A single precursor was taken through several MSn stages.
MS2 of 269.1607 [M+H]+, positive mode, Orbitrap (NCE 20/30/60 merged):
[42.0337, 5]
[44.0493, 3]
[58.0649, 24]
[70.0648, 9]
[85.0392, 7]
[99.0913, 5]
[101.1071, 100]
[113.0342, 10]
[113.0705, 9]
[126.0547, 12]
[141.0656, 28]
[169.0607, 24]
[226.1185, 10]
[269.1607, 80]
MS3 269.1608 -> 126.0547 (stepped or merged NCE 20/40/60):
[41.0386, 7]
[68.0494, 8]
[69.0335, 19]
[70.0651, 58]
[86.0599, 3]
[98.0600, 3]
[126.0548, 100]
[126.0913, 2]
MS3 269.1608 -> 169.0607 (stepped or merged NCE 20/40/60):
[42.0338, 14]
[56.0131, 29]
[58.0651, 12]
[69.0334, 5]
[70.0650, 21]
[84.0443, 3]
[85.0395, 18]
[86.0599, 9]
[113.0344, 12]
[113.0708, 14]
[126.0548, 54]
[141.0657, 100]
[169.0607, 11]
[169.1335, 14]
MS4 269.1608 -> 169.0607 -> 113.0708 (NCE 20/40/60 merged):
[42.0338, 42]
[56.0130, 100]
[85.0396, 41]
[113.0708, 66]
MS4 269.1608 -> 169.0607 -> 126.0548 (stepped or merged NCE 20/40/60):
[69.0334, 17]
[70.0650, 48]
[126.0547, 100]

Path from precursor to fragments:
C12H21N4O3+ -(C6H13N3O)-> C6H8NO2+
C12H21N4O3+ -(C5H12N2)-> C7H9N2O3+ -(C2O2)-> C5H9N2O+
C12H21N4O3+ -(C5H12N2)-> C7H9N2O3+ -(CHNO)-> C6H8NO2+
Q: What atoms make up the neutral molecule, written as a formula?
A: C12H20N4O3
Q: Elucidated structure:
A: C1CN(C)CCN1C(=O)CCCN1C(=O)CNC1=O
